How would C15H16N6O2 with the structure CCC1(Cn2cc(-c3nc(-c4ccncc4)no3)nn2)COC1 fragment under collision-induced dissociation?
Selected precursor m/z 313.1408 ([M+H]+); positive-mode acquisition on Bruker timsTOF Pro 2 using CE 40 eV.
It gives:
- > 30 %: 105.0455, 106.0532, 107.0611, 121.0404, 159.0674, 186.0542
- 5–30 %: 79.0422, 80.0498, 120.0562, 132.0562, 142.0409, 201.0768
Ion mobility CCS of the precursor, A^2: 187.2
